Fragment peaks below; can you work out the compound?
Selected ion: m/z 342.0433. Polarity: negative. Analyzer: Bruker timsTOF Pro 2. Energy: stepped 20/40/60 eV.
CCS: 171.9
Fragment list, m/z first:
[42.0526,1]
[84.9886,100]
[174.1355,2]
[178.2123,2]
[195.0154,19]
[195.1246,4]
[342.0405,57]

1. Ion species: [M-H]-
2. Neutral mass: 343.0501
3. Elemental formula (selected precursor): C12H12F4NO4S-
4. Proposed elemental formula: C12H13F4NO4S
5. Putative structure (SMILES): CC1(NS(=O)(=O)c2c(F)cccc2OC(F)(F)F)CCOC1
6. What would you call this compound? 2-fluoro-N-(3-methyloxolan-3-yl)-6-(trifluoromethoxy)benzene-1-sulfonamide
